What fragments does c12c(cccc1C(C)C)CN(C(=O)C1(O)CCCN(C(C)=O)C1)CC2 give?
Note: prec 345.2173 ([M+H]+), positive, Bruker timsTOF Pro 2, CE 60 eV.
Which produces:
tall [30-100%] at m/z 159.118 [C12H15+] 144.094 [C11H12+] 131.086 [C10H11+] 129.071 [C10H9+] 110.061 [C6H8NO+] 105.071 [C8H9+] 100.077 [C5H10NO+].
medium [5-30%] at m/z 176.145 [C12H18N+] 160.114 [C11H14N+] 147.118 [C11H15+] 130.078 [C10H10+] 119.086 [C9H11+] 117.071 [C9H9+] 115.055 [C9H7+] 91.055 [C7H7+] 82.066 [C5H8N+].
